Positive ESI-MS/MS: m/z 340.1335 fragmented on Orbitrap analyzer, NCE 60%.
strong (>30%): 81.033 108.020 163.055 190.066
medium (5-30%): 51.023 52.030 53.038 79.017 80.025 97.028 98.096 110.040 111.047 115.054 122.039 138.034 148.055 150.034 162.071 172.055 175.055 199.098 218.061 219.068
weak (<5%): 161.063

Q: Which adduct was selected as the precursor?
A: [M+H]+
Q: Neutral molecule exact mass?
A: 339.1271
Q: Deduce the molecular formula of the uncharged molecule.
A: C20H18FNO3
Q: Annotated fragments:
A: 190.066 C11H9FNO+; 162.071 C10H9FN+; 108.020 C6H4O2+; 81.033 C5H5O+; 53.038 C4H5+
Q: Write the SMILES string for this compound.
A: Cc1ccc(OCc2ccc(C(=O)Nc3ccc(F)cc3)o2)cc1C
